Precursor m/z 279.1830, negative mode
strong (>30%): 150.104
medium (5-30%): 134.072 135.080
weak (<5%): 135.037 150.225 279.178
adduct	[M-H]-
formula	C14H24N4O2
fragments	150.104 C8H12N3-; 134.072 C7H8N3-
smiles	CCC(COC)NC(=O)Nc1cnc(C(C)(C)C)nc1
instrument	Bruker timsTOF Pro 2
collision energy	stepped 20/40/60 eV
ccs	188.4
